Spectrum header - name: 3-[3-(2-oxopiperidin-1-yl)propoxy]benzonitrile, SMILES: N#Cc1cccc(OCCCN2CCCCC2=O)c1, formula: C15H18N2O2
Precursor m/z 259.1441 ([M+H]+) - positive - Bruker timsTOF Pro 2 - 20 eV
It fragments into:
• 84.080 — 10 C5H10N+
• 112.076 — 34 C6H10NO+
• 140.107 — 100 C8H14NO+
• 259.144 — 40 C15H19N2O2+
CCS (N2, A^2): 165.0
